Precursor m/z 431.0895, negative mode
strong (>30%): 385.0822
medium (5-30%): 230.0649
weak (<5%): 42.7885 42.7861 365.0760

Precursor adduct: [M+HCOO]-. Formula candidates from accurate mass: C17H17F3N2O3S (+0.3 ppm), C10H17F2N6O6P (-0.6 ppm), C12H12F6N6O2 (-3.4 ppm), C25H19ClS (+4.4 ppm); 92 CHNOPSFCl formulas within 5 ppm. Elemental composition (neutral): C17H17F3N2O3S. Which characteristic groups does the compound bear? amide, sulfonamide, benzene ring, aryl fluoride. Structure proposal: CCC(C)NS(=O)(=O)c1ccc(F)c(C(=O)Nc2ccc(F)c(F)c2)c1. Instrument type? Orbitrap ID-X. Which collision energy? NCE 20%.
